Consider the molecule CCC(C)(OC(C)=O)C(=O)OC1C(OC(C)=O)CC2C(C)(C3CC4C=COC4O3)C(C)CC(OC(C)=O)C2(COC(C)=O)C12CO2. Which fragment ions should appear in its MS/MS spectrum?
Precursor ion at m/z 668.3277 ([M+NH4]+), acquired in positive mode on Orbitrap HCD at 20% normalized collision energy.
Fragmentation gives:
No.,Peak m/z,Abund,assignment
1,73.0648,100,C4H9O+
2,143.0705,55,C7H11O3+
3,171.1171,11,
4,183.1171,13,
5,201.1275,48,
6,293.1538,16,
7,311.1644,39,
8,371.1848,13,C22H27O5+
